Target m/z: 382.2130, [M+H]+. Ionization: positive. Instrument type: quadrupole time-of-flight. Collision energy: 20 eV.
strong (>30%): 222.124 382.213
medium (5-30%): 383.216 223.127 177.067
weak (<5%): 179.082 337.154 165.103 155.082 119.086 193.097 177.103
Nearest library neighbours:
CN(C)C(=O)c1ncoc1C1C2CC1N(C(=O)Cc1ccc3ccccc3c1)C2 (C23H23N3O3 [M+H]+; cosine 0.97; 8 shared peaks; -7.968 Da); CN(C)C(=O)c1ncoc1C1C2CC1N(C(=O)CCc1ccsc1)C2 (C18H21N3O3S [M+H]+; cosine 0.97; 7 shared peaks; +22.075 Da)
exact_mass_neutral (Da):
381.2052
Formulas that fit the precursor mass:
C22H27N3O3 (+1.3 ppm), C20H29F2N3S (+1.8 ppm), C13H32N7O2PS (-4.9 ppm); 50 CHNOPSFCl formulas within 10 ppm
State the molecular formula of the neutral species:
C22H27N3O3
Output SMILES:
CN(C)C(=O)c1ncoc1C1C2CC1N(C(=O)CC(C)(C)c1ccccc1)C2
